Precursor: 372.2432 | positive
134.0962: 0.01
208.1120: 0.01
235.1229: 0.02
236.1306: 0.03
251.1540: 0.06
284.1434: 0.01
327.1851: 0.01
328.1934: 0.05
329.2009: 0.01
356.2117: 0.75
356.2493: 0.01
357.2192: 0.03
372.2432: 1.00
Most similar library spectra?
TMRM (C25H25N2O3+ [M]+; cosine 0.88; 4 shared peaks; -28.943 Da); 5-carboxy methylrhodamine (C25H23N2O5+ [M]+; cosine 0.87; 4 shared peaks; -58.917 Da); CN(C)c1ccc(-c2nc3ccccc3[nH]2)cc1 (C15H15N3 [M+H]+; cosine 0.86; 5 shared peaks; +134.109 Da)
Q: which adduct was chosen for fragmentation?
[M]+
Neutral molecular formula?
C25H30N3+
In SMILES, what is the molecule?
CN(C)c1ccc(C(=C2C=CC(=[N+](C)C)C=C2)c2ccc(N(C)C)cc2)cc1
What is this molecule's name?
Gentian violet cation
Instrument:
Orbitrap ID-X
Collision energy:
stepped or merged NCE 20/60
